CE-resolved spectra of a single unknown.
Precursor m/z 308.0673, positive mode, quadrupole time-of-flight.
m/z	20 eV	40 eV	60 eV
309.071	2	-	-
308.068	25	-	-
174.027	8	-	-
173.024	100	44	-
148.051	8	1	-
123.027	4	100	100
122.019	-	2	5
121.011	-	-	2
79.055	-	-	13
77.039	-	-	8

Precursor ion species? [M+H]+
Write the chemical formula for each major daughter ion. 173.024 C8H7F2S+
Give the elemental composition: C14H11F2N3OS
Annotation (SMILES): c1(=O)n(Cc2ccc(SC(F)F)cc2)nc2ccccn12
